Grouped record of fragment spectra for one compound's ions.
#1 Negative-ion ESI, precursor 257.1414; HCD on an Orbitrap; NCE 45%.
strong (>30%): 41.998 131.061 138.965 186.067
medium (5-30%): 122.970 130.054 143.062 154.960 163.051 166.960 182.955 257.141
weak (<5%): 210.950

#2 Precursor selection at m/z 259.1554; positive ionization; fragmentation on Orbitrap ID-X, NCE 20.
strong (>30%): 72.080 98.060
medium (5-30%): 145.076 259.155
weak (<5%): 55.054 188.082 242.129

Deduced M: 258.1487 from 257.1414 as [M-H]-; 258.1481 from 259.1554 as [M+H]+.
{"formula": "C14H18N4O", "fragments": "from the [M-H]- precursor, 186.067 C10H8N3O-, 143.062 C9H7N2-, 131.061 C8H7N2-, 130.054 C8H6N2-, 41.998 CNO-", "smiles": "O=C(NCCc1ccc2cn[nH]c2c1)N1CCCC1"}
